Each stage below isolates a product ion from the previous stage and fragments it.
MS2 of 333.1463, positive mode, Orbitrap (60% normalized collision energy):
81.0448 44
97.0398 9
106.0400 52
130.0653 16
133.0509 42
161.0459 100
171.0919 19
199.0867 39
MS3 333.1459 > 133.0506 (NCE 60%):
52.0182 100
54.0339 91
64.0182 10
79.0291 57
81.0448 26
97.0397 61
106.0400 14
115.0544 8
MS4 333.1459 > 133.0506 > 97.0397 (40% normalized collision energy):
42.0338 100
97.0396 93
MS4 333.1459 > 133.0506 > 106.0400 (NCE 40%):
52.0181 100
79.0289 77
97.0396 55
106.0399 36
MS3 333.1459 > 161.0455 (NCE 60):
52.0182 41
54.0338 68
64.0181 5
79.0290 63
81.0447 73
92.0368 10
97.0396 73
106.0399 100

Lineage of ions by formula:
C18H17N6O+ -(C12H12N2O)-> C6H5N4+ -(CHN)-> C5H4N3+
C18H17N6O+ -(C11H12N2)-> C7H5N4O+
Adduct: [M+H]+
Which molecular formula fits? C18H16N6O
What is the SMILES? Cc1cc(C)n(-c2ccc(C(=O)Nc3cn4cccnc4n3)cc2)n1
